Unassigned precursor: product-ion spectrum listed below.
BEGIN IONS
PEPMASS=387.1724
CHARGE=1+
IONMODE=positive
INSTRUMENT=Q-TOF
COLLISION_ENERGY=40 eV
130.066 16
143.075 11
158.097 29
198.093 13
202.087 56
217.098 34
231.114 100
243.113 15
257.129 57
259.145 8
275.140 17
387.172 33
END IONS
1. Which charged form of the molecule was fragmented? [M+H]+
2. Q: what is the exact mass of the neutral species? 386.1642
3. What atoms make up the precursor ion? C21H24FN2O4+
4. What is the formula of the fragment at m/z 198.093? C10H13FNO2+
5. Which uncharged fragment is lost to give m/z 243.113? C7H9FO2
6. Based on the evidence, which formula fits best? C21H23FN2O4
7. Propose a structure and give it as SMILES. O=C1OCCN1c1cccc2c1CCN(CC(O)COc1ccc(F)cc1)C2
